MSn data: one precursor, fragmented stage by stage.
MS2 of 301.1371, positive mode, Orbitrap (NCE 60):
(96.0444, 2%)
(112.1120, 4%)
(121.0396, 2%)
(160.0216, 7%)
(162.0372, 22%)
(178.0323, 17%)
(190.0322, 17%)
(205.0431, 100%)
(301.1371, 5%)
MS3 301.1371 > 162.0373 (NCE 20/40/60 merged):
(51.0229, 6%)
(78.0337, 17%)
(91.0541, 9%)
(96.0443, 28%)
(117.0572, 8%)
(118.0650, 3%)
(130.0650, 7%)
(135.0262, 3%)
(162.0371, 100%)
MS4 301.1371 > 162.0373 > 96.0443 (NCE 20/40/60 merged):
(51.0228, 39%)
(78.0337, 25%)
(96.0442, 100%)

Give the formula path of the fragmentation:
C17H21N2OS+ -(C8H13NO)-> C9H8NS+
Which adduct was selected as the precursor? [M+H]+. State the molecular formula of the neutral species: C17H20N2OS. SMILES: O=C(NC1CCCCCC1)c1ccc(-c2ccsc2)nc1.
